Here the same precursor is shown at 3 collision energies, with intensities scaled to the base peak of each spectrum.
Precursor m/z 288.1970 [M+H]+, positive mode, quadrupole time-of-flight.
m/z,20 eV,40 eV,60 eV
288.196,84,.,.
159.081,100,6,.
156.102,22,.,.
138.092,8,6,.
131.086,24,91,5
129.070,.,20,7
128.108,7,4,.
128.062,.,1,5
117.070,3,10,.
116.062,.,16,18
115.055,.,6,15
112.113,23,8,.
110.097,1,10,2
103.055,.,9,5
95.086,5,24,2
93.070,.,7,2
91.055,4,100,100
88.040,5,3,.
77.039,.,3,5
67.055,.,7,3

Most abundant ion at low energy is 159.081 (C11H11O+); at high energy it is 91.055 (C7H7+).
Fragments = 159.081 C11H11O+, 156.102 C8H14NO2+, 131.086 C10H11+, 129.070 C10H9+, 116.062 C9H8+, 115.055 C9H7+, 112.113 C7H14N+, 110.097 C7H12N+
Formula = C18H25NO2
Smiles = O=C(N1CCCC(CO)CC1)C1(Cc2ccccc2)CC1
